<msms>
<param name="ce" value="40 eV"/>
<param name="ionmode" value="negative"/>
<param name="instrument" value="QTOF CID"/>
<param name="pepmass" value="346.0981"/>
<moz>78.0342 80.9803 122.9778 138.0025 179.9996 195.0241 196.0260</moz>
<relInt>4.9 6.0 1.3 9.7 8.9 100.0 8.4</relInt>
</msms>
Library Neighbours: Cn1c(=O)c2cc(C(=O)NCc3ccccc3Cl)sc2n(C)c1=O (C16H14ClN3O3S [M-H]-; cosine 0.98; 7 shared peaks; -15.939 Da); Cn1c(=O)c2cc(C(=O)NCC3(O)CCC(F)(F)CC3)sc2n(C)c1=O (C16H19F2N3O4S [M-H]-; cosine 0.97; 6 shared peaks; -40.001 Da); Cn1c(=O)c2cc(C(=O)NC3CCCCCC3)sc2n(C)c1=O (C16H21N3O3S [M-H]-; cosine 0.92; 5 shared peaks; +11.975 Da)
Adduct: [M-H]-
Neutral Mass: 347.1052
Formula: C15H17N5O3S
Fragments: 195.0241 C8H7N2O2S-, 78.0342 C5H4N-
Groups: amide; thiophene; imidazole; pyrimidine
Name: N-[3-(1H-imidazol-1-yl)propyl]-1,3-dimethyl-2,4-dioxo-1H,2H,3H,4H-thieno[2,3-d]pyrimidine-6-carboxamide
Smiles: Cn1c(=O)c2cc(C(=O)NCCCn3ccnc3)sc2n(C)c1=O
